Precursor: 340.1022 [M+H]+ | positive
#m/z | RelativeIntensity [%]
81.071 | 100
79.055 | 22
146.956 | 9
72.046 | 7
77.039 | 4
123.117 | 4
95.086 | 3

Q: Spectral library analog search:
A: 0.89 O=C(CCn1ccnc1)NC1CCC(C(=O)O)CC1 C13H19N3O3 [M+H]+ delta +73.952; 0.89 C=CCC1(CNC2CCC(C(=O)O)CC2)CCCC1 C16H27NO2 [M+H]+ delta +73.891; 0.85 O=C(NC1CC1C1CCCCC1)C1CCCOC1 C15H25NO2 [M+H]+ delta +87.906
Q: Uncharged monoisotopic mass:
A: 339.0946
Q: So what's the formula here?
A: C15H22BrN3O
Q: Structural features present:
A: amide, pyrazole, aryl bromide
Q: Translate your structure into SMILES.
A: CC(NC(=O)CCn1cc(Br)cn1)C1CC2CCC1C2
Q: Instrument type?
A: Bruker timsTOF Pro 2
Q: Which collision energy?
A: 60 eV
Q: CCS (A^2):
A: 178.5
